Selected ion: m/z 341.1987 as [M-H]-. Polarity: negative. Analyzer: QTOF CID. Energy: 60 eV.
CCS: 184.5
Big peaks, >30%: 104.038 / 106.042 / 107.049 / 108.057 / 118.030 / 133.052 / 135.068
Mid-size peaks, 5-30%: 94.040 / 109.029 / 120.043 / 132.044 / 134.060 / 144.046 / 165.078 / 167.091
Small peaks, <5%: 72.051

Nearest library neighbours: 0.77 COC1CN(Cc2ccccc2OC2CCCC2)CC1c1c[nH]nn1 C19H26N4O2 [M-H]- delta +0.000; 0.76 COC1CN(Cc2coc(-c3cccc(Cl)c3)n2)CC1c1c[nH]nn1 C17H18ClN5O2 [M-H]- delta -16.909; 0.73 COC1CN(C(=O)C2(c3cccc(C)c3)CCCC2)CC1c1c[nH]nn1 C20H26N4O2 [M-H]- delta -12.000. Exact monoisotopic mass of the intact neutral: 342.2056. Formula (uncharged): C19H26N4O2. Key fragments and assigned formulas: 133.052 C6H5N4-, 108.057 C5H6N3-, 107.049 C7H7O-, 106.042 C5H4N3-, 104.038 C6H4N2-. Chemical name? 4-[(3S,4S)-1-{[3-(cyclopentyloxy)phenyl]methyl}-4-methoxypyrrolidin-3-yl]-1H-1,2,3-triazole. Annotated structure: COC1CN(Cc2cccc(OC3CCCC3)c2)CC1c1c[nH]nn1.
